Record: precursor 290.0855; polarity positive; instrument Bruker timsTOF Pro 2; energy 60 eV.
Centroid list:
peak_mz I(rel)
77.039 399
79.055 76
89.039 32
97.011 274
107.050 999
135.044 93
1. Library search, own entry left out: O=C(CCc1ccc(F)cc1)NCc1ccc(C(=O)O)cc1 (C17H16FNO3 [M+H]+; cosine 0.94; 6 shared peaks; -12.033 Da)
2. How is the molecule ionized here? [M+H]+
3. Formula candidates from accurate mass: C15H15NO3S (+3.3 ppm), C7H19N3O5S2 (+5.6 ppm), C12H13F2NO5 (+7.1 ppm), C8H15F3N3O3P (-7.2 ppm); 37 CHNOPSFCl formulas within 10 ppm
4. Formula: C15H15NO3S
5. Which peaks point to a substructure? 77.039 = phenyl
6. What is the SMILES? O=C(CCc1cccs1)NCc1ccc(C(=O)O)cc1
7. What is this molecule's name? 4-{[3-(thiophen-2-yl)propanamido]methyl}benzoic acid
